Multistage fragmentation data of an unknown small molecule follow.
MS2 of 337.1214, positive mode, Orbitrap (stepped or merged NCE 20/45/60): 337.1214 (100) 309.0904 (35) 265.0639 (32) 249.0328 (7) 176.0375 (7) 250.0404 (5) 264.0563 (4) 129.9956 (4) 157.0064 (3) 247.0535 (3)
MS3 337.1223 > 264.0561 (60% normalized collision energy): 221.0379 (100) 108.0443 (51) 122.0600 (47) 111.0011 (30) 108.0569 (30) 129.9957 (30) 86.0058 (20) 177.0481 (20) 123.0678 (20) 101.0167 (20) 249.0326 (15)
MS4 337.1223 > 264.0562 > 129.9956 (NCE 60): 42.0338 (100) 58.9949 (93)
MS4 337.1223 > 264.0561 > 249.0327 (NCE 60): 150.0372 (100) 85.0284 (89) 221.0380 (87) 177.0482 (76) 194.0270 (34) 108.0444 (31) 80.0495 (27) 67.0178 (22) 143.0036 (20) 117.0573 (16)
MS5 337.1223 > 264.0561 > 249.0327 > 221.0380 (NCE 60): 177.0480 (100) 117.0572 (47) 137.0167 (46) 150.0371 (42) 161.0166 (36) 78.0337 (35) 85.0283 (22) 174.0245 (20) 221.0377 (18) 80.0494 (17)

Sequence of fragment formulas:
C16H21N2O4S+ -(C4H9O)-> C12H12N2O3S+ -(CH3)-> C11H9N2O3S+ -(CO)-> C10H9N2O2S+
{"adduct": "[M+H]+", "formula": "C16H20N2O4S", "smiles": "CCOC(=O)c1sc(=Nc2ccc(OC)cc2)n(CCO)c1C"}
